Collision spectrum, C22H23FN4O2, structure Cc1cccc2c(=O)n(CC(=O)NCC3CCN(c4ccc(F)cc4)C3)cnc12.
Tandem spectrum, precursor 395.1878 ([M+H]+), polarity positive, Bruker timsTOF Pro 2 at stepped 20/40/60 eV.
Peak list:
BIG PEAKS [30-100%] at m/z 173.072,395.189 [C22H24FN4O2+],143.061,201.066 [C11H9N2O2+].
MID-SIZE PEAKS [5-30%] at m/z 144.045 [C9H6NO+],116.050 [C8H6N+],203.081 [C11H11N2O2+],176.087 [C11H11FN+].
CCS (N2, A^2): 184.9
